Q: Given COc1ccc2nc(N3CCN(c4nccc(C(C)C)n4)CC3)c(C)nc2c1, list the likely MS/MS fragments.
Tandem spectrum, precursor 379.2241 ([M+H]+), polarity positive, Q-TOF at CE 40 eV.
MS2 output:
[149.0955 [0.108], 164.1191 [0.604], 173.0714 [0.096], 173.0949 [0.037], 190.1346 [0.092], 201.0902 [0.097], 216.1139 [1.000], 379.2233 [0.034]]
